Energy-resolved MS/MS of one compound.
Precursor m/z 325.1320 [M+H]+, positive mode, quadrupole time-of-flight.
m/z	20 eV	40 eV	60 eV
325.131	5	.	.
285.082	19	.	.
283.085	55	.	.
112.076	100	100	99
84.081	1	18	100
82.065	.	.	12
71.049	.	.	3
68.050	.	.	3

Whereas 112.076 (C6H10NO+) is the most intense fragment under gentle conditions, 84.081 (C5H10N+) prevails under harsh ones.
Question: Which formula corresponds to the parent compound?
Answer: C16H21ClN2O3
Question: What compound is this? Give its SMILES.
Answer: CC(C)Oc1c(Cl)cccc1NC(=O)C1CCCC(=O)N1C
